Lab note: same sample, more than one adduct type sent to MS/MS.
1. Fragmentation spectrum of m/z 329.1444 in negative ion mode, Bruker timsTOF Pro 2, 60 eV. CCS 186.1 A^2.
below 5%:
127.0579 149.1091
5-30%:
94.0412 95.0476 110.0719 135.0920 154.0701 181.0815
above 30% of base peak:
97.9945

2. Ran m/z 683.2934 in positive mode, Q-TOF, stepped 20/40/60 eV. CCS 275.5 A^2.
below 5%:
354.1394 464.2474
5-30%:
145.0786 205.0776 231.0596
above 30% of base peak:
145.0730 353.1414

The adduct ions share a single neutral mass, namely 330.1517 from 329.1444 as [M-H]-; 330.1521 from 683.2934 as [2M+Na]+.
Which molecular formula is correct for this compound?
C17H22N4OS
What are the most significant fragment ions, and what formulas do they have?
from the [M-H]- precursor, 181.0815 C9H13N2S-, 154.0701 C8H12NS-, 97.9945 C3H2N2S-
Structure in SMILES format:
c1(CCNC(=O)Nc2nc3c(s2)CCCCCC3)ccccn1
Name:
3-{4H,5H,6H,7H,8H,9H-cycloocta[d][1,3]thiazol-2-yl}-1-[2-(pyridin-2-yl)ethyl]urea
